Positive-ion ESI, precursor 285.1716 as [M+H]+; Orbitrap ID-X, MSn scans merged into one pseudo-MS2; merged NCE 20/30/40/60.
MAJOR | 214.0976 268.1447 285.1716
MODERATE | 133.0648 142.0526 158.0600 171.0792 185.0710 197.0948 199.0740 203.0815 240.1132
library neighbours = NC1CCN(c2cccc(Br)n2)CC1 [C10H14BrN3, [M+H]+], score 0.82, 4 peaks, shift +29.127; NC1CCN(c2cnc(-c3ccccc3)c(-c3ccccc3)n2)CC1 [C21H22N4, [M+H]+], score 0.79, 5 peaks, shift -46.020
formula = C16H20N4O
fragments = 268.1447 C16H18N3O+, 240.1132 C14H14N3O+, 214.0976 C12H12N3O+, 185.0710 C11H9N2O+, 142.0526 C9H6N2+
neutral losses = H3N (ammonia) to 268.1447
smiles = COc1ccc(-c2ccnc(N3CCC(N)CC3)n2)cc1
